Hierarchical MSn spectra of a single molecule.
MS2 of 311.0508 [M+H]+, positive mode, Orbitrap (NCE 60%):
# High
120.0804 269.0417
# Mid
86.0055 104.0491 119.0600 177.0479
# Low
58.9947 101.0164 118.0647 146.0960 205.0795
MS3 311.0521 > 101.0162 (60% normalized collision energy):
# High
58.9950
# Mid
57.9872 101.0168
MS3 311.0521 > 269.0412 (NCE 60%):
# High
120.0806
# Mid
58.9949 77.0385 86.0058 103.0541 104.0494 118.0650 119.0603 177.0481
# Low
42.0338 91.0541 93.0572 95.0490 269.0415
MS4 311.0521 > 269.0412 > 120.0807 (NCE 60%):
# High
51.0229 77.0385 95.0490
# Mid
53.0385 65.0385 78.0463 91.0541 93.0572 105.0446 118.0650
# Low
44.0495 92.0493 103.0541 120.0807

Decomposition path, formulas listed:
C13H15N2O3S2+ -(C2H2O)-> C11H13N2O2S2+ -(C3H3NO2S2)-> C8H10N+
Question: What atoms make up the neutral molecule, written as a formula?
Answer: C13H14N2O3S2
Question: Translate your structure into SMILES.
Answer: CC(=O)N=C1SC2CS(=O)(=O)CC2N1c1ccccc1
